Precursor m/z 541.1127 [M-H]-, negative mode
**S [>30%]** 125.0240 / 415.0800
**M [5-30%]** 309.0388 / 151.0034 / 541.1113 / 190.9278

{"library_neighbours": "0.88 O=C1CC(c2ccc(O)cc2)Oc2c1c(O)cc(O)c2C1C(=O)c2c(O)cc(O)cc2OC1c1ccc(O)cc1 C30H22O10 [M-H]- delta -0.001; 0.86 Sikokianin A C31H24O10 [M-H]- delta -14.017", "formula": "C30H22O10", "smiles": "O=C1c2c(O)cc(O)cc2OC(c2ccc(O)cc2)C1C1C(=O)c2c(O)cc(O)cc2OC1c1ccc(O)cc1", "name": "Chamaejasmine", "main_family": "Thymelaeaceae", "instrument": "Orbitrap ID-X", "collision_energy": "NCE 20%"}
